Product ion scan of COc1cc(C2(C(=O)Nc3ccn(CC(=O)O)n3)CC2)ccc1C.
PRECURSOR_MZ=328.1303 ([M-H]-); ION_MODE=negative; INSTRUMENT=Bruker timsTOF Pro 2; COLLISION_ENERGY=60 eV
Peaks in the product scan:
183.0105,12
146.0733,100 "C8H8N3-"
145.0650,38 "C10H9O-"
132.0585,8 "C7H6N3-"
131.0508,59 "C9H7O-"
108.0203,27 "C4H2N3O-"
82.0419,14 "C3H4N3-"
Collision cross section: 177.6
